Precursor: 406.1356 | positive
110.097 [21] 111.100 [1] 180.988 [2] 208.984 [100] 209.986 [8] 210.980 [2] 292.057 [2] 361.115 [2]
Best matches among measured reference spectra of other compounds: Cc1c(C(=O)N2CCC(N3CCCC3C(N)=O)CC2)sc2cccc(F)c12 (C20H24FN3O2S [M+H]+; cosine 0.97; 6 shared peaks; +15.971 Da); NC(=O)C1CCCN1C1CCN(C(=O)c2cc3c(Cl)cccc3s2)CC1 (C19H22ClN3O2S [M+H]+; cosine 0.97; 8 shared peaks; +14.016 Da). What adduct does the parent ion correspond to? [M+H]+. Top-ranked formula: C20H24ClN3O2S. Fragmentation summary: 208.984 C10H6ClOS+; 110.097 C7H12N+. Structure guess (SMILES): Cc1ccc2c(Cl)c(C(=O)N3CCC(N4CCCC4C(N)=O)CC3)sc2c1. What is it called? 1-[1-(3-chloro-6-methyl-1-benzothiophene-2-carbonyl)piperidin-4-yl]pyrrolidine-2-carboxamide. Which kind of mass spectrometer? Bruker timsTOF Pro 2. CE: 40 eV. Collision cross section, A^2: 199.9.
